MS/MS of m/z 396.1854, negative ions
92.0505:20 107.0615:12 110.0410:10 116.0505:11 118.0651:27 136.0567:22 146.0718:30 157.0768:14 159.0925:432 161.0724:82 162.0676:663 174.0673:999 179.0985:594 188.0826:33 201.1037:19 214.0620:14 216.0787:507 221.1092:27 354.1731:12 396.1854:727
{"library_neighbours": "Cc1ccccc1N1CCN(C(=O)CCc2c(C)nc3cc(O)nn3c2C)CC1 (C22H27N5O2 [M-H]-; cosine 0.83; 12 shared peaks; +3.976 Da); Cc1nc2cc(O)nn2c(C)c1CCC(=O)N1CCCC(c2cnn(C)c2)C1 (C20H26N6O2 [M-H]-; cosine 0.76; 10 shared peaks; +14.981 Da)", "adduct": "[M-H]-", "candidate_formulas": "C18H33F2NO2S2 (+1.5 ppm), C21H24FN5O2 (+3.2 ppm), C10H26F3N7O6 (+7.6 ppm); 69 CHNOPSFCl formulas within 10 ppm", "formula": "C21H24FN5O2", "rdbe": "12", "smiles": "Cc1nc2cc(O)nn2c(C)c1CCC(=O)N1CCN(c2ccccc2F)CC1", "name": "1-[4-(2-fluorophenyl)piperazin-1-yl]-3-{2-hydroxy-5,7-dimethylpyrazolo[1,5-a]pyrimidin-6-yl}propan-1-one", "instrument": "Bruker timsTOF Pro 2", "collision_energy": "40 eV", "ccs": "188.8"}
